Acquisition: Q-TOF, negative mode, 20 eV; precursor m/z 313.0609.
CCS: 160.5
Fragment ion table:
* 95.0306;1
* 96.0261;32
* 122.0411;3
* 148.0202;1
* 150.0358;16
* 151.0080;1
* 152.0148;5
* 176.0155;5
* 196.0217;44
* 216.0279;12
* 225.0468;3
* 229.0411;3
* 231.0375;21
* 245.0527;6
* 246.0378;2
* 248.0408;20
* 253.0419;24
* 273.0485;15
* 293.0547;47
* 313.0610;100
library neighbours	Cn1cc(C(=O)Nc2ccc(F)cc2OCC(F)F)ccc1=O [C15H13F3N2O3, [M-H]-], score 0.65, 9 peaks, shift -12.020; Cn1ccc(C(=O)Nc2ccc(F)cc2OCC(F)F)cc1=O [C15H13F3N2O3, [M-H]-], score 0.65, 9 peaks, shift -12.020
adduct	[M-H]-
neutral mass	314.0678
formula	C14H10F4N2O2
name	N-[2-(2,2-difluoroethoxy)-4-fluorophenyl]-3-fluoropyridine-4-carboxamide
smiles	O=C(Nc1ccc(F)cc1OCC(F)F)c1ccncc1F
